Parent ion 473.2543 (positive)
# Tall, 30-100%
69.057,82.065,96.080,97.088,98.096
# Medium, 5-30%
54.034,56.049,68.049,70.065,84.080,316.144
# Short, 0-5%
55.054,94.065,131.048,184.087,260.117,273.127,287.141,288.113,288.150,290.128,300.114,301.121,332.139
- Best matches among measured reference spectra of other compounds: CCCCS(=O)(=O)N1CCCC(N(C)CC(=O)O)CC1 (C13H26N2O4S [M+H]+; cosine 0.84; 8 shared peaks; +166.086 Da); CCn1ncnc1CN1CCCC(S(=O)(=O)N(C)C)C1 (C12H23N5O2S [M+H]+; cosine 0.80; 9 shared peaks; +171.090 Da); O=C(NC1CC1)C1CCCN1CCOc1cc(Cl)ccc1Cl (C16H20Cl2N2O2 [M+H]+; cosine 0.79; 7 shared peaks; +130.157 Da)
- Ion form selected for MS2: [M+H]+
- Formula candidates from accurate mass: C28H32N4O3 (-0.9 ppm), C23H40F4OS2 (+2.9 ppm), C12H32F4N10O5 (-4.9 ppm); 78 CHNOPSFCl formulas within 5 ppm
- Give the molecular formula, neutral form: C28H32N4O3
- Which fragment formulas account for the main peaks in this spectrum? 98.096 C6H12N+; 97.088 C6H11N+; 96.080 C6H10N+; 82.065 C5H8N+; 69.057 C4H7N+
- Signature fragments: 70.065 = pyrrolinium (proline/pyrrolidine immonium)
- Identify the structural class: Benzenoids > Phenol ethers
- Give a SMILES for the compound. C1=CCOCc2cc(ccc2OCCN2CCCC2)Nc2nccc(n2)-c2cccc(c2)COC1
- Best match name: Pacritinib
- Instrument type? Orbitrap ID-X
- Energy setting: 60% (normalized)
